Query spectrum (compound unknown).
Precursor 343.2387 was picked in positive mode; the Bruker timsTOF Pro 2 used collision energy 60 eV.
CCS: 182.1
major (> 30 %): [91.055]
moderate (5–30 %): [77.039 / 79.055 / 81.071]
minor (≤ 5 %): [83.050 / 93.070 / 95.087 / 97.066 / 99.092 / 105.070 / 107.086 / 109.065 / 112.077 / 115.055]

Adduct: [M+H]+
Formula: C21H30N2O2
Smiles: O=C(C1CC1C1CCOCC1)N1CCCN(Cc2ccccc2)CC1
